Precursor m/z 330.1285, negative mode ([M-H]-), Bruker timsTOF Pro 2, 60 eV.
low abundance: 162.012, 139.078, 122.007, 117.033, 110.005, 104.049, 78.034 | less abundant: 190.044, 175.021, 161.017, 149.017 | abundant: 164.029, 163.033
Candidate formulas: C17H21N3O2S (+1.0 ppm), C11H27Cl2N5S (-2.0 ppm), C22H18FNO (-4.4 ppm), C11H24Cl2FN5O (+4.8 ppm), C14H22ClF4NO (+9.6 ppm); 52 CHNOPSFCl formulas within 10 ppm. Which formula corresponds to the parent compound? C17H21N3O2S. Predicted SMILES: Cc1cc2c(NC3CC4(CCC(C(=O)O)CC4)C3)ncnc2s1. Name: 2-({6-methylthieno[2,3-d]pyrimidin-4-yl}amino)spiro[3.5]nonane-7-carboxylic acid.
